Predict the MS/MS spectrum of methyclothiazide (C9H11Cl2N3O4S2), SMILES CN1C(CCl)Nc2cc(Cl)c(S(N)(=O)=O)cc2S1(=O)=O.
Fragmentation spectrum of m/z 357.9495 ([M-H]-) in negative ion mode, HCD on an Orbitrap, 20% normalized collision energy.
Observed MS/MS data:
# ABUNDANT
321.972 [C9H9ClN3O4S2-]
# LESS ABUNDANT
258.010 [C9H9ClN3O2S-]; 357.948 [C9H10Cl2N3O4S2-]; 194.048
# LOW ABUNDANCE
222.034 [C9H8N3O2S-]; 208.018 [C8H6N3O2S-]; 189.973 [C6H5ClNO2S-]; 204.984 [C6H6ClN2O2S-]
